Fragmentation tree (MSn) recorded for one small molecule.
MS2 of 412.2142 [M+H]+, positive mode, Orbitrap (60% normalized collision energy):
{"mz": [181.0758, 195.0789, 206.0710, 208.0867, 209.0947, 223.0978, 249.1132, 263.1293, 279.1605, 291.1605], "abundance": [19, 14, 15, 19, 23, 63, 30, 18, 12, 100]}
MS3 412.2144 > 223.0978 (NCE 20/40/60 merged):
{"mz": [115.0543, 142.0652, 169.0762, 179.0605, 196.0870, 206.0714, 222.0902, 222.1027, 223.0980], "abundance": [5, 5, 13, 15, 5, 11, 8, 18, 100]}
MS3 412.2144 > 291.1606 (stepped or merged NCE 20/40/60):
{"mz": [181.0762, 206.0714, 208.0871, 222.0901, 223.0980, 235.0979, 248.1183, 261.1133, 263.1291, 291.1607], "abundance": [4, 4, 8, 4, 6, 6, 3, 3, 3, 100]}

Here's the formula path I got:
C25H26N5O+ -(C12H15NO)-> C13H11N4+
C25H26N5O+ -(C7H7NO)-> C18H19N4+
formula: C25H25N5O
smiles: c1cccc(-c2cn(CC(=O)Nc3ccccc3)c3c(N4CCCCC4)ncnc23)c1
name: N-PHENYL-2-[7-PHENYL-4-(PIPERIDIN-1-YL)-5H-PYRROLO[3,2-D]PYRIMIDIN-5-YL]ACETAMIDE
